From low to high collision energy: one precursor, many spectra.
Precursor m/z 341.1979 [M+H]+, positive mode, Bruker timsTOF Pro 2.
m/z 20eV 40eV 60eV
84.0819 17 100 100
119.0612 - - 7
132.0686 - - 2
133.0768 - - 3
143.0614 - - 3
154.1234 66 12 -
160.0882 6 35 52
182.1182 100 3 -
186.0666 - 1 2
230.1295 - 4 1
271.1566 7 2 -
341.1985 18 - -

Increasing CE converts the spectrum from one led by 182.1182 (C10H16NO2+) to one led by 84.0819 (C5H10N+).
What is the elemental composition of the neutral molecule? C19H24N4O2
Deduced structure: C(=O)(CCC)N1CCCCC1C(=O)Nc1ccc(-c2ncc[nH]2)cc1
